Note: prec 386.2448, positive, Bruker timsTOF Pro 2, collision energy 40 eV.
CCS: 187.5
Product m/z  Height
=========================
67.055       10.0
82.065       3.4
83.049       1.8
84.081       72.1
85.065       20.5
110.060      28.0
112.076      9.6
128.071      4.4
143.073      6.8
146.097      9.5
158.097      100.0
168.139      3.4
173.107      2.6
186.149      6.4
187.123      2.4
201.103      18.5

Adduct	[M+H]+
Formula	C22H31N3O3
Smiles	Cc1cccc2[nH]cc(CCNC(=O)N3CCC(OCC4CCCO4)CC3)c12
